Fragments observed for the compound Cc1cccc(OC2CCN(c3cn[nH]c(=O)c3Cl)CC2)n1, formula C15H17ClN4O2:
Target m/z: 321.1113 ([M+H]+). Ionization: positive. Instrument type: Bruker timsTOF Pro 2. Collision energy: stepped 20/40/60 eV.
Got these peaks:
strong (>30%): 212.059 [C9H11ClN3O+]
medium (5-30%): 110.061 [C6H8NO+] 158.012 [C5H5ClN3O+]
weak (<5%): 92.050 [C6H6N+] 155.996 [C5H3ClN3O+] 184.028 [C7H7ClN3O+]
Collision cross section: 170.4
